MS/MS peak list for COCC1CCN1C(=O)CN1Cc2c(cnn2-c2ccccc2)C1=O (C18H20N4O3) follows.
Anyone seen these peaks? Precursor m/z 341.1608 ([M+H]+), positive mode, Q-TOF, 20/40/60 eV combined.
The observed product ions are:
≤ 5 %:
117.058 128.050 155.061 156.069 341.161
5–30 %:
130.066 157.077 183.056 185.072 240.078
> 30 %:
212.083
